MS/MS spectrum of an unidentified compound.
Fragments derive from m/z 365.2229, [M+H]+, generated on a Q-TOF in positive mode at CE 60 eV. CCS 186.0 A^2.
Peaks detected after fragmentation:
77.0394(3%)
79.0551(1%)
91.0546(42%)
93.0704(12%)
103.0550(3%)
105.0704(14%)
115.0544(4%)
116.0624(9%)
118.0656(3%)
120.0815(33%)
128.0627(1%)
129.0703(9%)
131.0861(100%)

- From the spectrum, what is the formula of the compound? C23H28N2O2
- Translate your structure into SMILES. O=C(NCc1ccccc1CN1CCOCC1)C1CCCc2ccccc21
